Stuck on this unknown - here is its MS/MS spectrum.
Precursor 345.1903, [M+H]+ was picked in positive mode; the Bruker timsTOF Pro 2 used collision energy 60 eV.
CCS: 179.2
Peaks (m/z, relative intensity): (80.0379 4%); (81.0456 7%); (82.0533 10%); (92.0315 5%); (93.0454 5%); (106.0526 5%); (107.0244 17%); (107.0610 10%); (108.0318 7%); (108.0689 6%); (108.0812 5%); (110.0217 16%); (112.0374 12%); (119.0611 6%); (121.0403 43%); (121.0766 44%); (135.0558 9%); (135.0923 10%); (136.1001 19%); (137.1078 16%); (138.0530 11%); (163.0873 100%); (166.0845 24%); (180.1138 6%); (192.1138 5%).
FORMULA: C16H23F3N4O
SMILES: O=C(NCC1CCCN1CC(F)(F)F)c1cnc2n1CCCCC2
